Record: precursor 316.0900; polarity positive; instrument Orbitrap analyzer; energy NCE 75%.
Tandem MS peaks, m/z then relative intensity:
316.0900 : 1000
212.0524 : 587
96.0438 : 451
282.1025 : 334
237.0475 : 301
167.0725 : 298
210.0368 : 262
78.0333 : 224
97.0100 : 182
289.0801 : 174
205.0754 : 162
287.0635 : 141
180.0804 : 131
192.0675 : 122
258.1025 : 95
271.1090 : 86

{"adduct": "[M+H]+", "formula": "C19H13N3S", "smiles": "c1ccc(-c2cc(-c3cccs3)cc(-c3ccccn3)n2)nc1"}
